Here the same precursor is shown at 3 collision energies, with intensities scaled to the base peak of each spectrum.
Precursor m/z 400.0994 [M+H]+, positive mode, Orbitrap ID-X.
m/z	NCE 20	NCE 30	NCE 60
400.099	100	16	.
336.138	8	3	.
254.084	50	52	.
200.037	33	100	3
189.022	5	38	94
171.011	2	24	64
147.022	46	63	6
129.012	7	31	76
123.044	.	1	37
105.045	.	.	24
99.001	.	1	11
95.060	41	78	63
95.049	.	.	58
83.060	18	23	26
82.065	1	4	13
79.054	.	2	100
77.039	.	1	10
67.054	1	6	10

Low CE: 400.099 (C16H22N3O5S2+) most intense. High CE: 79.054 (C6H7+) most intense.
For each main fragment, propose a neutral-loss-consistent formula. 254.084 C12H16NO3S+, 200.037 C8H10NO3S+, 171.011 C7H7O3S+, 147.022 C4H7N2O2S+, 129.012 C4H5N2OS+, 99.001 C3H3N2S+, 95.049 C6H7O+, 83.060 C4H7N2+. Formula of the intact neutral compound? C16H21N3O5S2. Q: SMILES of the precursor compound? COc1ccccc1S(=O)(=O)N1CCC(S(=O)(=O)c2nccn2C)CC1.
